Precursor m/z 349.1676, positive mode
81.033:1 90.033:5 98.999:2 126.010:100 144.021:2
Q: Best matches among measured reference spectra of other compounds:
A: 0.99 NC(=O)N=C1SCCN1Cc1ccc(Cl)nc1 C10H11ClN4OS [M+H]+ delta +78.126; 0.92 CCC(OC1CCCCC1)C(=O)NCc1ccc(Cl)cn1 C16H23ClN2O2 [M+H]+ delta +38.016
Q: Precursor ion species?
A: [M+H]+
Q: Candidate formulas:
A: C19H25ClN2O2 (-0.4 ppm), C13H26F2O8 (+2.2 ppm), C11H23F3N4O5 (-5.0 ppm); 28 CHNOPSFCl formulas within 5 ppm
Q: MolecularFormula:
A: C19H25ClN2O2
Q: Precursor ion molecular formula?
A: C19H26ClN2O2+
Q: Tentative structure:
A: CCCCCNCc1ccc(OCc2ccc(Cl)nc2)c(OC)c1
Q: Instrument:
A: Orbitrap ID-X
Q: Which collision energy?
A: 60% (normalized)
